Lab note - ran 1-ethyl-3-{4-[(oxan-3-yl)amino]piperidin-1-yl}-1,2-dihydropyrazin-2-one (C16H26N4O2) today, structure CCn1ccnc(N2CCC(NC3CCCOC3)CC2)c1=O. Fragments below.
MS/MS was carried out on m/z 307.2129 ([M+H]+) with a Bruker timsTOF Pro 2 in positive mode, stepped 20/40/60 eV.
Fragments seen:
+++ [> 30 %]: 206.129 [C11H16N3O+] / 152.083 [C7H10N3O+] / 307.213 [C16H27N4O2+]. ++ [5–30 %]: 178.098 [C9H12N3O+] / 124.051 [C5H6N3O+] / 150.067 [C7H8N3O+] / 97.040 [C4H5N2O+]. + [≤ 5 %]: 162.067 [C8H8N3O+] / 69.045 [C3H5N2+] / 125.071 [C6H9N2O+] / 161.072 [C9H9N2O+] / 164.082 [C8H10N3O+] / 112.051 / 140.083 [C6H10N3O+] / 95.061 [C5H7N2+] / 79.029 [C4H3N2+].
